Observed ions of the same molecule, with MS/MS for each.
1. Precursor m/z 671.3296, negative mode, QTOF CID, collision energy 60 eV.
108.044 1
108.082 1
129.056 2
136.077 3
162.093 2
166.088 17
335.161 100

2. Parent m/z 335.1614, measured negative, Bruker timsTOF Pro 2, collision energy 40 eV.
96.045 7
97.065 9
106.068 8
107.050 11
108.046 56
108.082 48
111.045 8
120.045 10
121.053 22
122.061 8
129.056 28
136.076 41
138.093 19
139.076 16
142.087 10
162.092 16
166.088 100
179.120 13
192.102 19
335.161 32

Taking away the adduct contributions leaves 336.1684 from 671.3296 as [2M-H]-, 336.1687 from 335.1614 as [M-H]-.
1. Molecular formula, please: C17H24N2O5
2. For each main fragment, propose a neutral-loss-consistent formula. from the [M-H]- precursor, 166.088 C9H12NO2-; 136.076 C8H10NO-; 121.053 C7H7NO-; 108.082 C7H10N-; 108.046 C6H6NO-
3. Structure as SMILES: Cc1cc(C2(C(=O)N3CCC(C(=O)O)C(C)C3)CCOCC2)on1
